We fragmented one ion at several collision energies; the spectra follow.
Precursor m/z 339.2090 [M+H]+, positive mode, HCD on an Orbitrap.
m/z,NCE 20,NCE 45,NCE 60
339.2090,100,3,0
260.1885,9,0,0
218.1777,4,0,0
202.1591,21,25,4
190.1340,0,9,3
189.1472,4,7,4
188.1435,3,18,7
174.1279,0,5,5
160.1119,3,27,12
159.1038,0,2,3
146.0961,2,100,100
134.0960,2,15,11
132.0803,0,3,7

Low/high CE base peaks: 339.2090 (C18H31N2O2S+) / 146.0961 (C10H12N+).
- Determine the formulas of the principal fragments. 202.1591 C14H20N+; 188.1435 C13H18N+; 160.1119 C11H14N+; 146.0961 C10H12N+; 134.0960 C9H12N+
- Elemental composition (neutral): C18H30N2O2S
- Suggested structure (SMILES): CCCN1CCCc2cc(CCNS(=O)(=O)CC(C)C)ccc21
